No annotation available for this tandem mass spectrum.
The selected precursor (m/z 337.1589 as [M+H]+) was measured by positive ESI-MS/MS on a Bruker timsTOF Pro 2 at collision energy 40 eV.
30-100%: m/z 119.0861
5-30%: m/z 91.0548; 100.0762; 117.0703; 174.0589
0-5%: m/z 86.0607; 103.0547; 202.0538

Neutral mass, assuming [M+H]+: 337.1589 - 1.0073 = 336.1516 Da.
50 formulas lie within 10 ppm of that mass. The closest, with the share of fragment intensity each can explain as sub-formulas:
C12H19F3N6O2 -1.6 ppm, 100%
C15H18F2N6O +1.8 ppm, 100%
C17H24N2O3S +2.6 ppm, 100%
Peak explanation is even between C17H24N2O3S and C12H19F3N6O2. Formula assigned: C17H24N2O3S (+2.6 ppm, RDBE 7).
Fragment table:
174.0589 C7H12NO2S+, loss of C10H13NO
119.0861 C9H11+, loss of C8H14N2O3S
117.0703 C9H9+, loss of C8H16N2O3S
100.0762 C5H10NO+, loss of C12H15NO2S; methylene-morpholinium
91.0548 C7H7+, loss of C10H18N2O3S; benzyl/tropylium
Bond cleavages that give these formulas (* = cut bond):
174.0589 *CSCC(=O)N1CCOCC1
119.0861 *C(C)c1ccc(C)cc1
117.0703 *C(C)c1ccc(C)cc1
91.0548 *c1ccc(C)cc1
What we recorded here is N-[1-(4-methylphenyl)ethyl]-2-{[2-(morpholin-4-yl)-2-oxoethyl]sulfanyl}acetamide, with formula C17H24N2O3S and SMILES Cc1ccc(C(C)NC(=O)CSCC(=O)N2CCOCC2)cc1.
Be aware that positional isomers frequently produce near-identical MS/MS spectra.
